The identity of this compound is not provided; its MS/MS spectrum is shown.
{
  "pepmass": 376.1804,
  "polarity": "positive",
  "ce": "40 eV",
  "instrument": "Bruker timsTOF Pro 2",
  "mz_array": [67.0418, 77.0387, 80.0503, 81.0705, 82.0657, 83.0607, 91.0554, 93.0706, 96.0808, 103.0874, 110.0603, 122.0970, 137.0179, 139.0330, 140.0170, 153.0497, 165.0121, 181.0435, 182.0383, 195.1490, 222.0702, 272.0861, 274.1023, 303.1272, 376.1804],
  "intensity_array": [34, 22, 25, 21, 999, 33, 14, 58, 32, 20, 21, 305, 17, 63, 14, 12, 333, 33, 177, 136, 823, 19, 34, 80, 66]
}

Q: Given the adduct [M+H]+, what is the neutral mass? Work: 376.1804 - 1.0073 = 375.1731 Da.
Candidates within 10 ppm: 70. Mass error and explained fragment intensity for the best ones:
C18H25N5O2S +0.6 ppm, 100%
C17H27ClFN3O3 +1.7 ppm, 100%
C13H20F3N9O -3.1 ppm, 100%
Fragment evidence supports C18H25N5O2S and C13H20F3N9O equally; accepted formula C18H25N5O2S at +0.6 ppm with RDBE 9.
Peak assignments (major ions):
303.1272 C15H19N4OS+, loss of C3H7NO
222.0702 C10H12N3OS+, loss of C8H14N2O
195.1490 C11H19N2O+, loss of C7H7N3OS
182.0383 C7H8N3OS+, loss of C11H18N2O
165.0121 C7H5N2OS+, loss of C11H21N3O
122.0970 C8H12N+, loss of C10H14N4O2S
82.0657 C5H8N+, loss of C13H18N4O2S
It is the C18H25N5O2S compound drawn as Cc1cn2cc(C(=O)NC3CC4CCC(C3)N4CC(=O)N(C)C)sc2n1.
